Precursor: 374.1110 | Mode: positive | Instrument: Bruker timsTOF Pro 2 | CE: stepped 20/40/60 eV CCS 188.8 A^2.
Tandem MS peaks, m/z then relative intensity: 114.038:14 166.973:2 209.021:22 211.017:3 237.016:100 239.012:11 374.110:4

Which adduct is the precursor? [M+H]+. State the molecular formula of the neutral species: C17H19N5OS2. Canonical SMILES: C1C(n2cccn2)CCN1C(=O)c1cc2sc(N3CCCC3)nc2s1.
